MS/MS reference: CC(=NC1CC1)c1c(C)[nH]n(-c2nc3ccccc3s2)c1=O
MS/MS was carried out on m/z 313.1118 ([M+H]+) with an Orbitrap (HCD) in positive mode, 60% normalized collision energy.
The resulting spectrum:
| mass/charge | RelativeIntensity | Annotation |
| ----- | ----- | ----- |
| 136.0215 | 8 | C7H6NS+ |
| 149.0168 | 9 |  |
| 175.0325 | 13 |  |
| 187.0324 | 55 |  |
| 201.0481 | 38 |  |
| 211.0324 | 11 |  |
| 228.0591 | 19 |  |
| 256.0538 | 100 | C13H10N3OS+ |
